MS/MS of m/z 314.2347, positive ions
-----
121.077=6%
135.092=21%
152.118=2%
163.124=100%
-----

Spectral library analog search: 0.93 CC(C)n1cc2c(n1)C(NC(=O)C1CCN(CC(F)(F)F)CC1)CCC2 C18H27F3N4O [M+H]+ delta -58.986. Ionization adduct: [M+H]+. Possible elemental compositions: C18H27N5 (+2.5 ppm), C17H32ClN3 (-3.4 ppm), C15H31N5S (-8.3 ppm); 6 CHNOPSFCl formulas within 10 ppm. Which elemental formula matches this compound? C18H27N5. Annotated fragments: 163.124 C10H15N2+, 135.092 C8H11N2+, 121.077 C7H9N2+. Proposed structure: c1(N(C)C)ncccc1CNC1CCCc2cnn(C(C)C)c21. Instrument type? Bruker timsTOF Pro 2. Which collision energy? 20 eV. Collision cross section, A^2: 173.6.
